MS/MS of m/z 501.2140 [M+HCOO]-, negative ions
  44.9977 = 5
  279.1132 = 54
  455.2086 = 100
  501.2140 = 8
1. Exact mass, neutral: 456.2161
2. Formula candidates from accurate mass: C19H32N6O5S (+0.7 ppm), C27H28N4O3 (-0.8 ppm), C17H34FN4O7P (+1.9 ppm), C13H33N10O4PS (+2.9 ppm); 81 CHNOPSFCl formulas within 5 ppm
3. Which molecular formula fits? C27H28N4O3
4. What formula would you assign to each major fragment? 455.2086 C27H27N4O3-, 279.1132 C17H15N2O2-
5. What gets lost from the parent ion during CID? CH2O2 (formic acid from the adduct) to 455.2086
6. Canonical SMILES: Cc1ccc(CNC(=O)c2cccc(CNC(=O)Nc3ccc4c(c3)CCC(=O)N4C)c2)cc1
7. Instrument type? Orbitrap ID-X
8. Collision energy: 15% (normalized)
